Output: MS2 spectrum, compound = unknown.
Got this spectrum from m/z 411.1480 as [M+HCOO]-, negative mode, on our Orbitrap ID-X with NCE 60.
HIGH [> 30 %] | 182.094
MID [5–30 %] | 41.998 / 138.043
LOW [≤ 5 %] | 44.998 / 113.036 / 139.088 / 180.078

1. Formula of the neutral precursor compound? C17H20F2N4O3
2. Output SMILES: N1C(=O)N(C)C(=O)C12CCN(C(=O)NC(C)c1cccc(F)c1F)CC2
